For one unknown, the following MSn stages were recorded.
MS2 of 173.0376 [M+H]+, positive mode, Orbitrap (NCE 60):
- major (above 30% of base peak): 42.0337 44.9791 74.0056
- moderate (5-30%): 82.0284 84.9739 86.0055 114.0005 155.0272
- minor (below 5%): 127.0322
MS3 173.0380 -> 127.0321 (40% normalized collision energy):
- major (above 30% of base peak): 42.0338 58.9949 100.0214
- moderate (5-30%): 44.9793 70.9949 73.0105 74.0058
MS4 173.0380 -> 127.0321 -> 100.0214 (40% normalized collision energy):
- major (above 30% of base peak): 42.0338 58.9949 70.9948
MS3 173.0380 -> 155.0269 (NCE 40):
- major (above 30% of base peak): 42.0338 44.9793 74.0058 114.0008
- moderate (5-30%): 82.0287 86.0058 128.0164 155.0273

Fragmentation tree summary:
C6H9N2O2S+ -(CH2O2)-> C5H7N2S+ -(CHN)-> C4H6NS+
C6H9N2O2S+ -(H2O)-> C6H7N2OS+
{"formula": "C6H8N2O2S", "smiles": "c1(NC)snc(C)c1C(=O)O", "name": "3-methyl-5-(methylamino)-1,2-thiazole-4-carboxylic acid"}
